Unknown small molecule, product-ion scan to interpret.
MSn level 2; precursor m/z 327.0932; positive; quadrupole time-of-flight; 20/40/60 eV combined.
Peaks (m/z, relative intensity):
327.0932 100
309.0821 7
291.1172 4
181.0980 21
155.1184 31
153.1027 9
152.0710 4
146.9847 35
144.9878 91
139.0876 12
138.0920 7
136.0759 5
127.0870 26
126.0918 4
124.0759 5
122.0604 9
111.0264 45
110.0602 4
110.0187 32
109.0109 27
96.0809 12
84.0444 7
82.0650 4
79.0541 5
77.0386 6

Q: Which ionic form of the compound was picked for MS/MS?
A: [M+H]+
Q: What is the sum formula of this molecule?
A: C15H19ClN2O2S
Q: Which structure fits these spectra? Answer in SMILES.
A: CC(C(=O)N1CCCC2(CNC(=O)C2)C1)c1ccc(Cl)s1
Q: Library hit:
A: 7-[2-(5-chlorothiophen-2-yl)propanoyl]-2,7-diazaspiro[4.5]decan-3-one
